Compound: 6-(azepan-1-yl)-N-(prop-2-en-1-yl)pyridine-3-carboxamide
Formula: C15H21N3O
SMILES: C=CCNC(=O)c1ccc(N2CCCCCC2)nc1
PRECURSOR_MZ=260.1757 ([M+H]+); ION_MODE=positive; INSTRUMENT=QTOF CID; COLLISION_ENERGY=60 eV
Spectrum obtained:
strong (>30%): 78.0342 [C5H4N+] 106.0531 [C6H6N2+] 121.0400 [C6H5N2O+]
medium (5-30%): 93.0450 [C5H5N2+] 105.0452 [C6H5N2+] 106.0292 [C6H4NO+] 135.0559 [C7H7N2O+] 133.0731 119.0610 [C7H7N2+] 133.0404 [C7H5N2O+] 118.0529 [C7H6N2+]
Collision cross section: 167.3
